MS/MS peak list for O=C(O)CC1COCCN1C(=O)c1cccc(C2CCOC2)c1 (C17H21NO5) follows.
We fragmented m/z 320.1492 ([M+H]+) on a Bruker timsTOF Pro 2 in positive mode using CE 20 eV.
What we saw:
30-100%:
175.076
5-30%:
320.149,302.139,260.129,86.060
0-5%:
128.071
CCS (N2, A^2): 172.4
